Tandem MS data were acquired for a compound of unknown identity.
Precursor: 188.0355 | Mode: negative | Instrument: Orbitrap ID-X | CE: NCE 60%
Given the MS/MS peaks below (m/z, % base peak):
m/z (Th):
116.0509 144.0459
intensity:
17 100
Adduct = [M-H]-
Formula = C10H7NO3
Smiles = O=C(O)c1ncc2ccccc2c1O
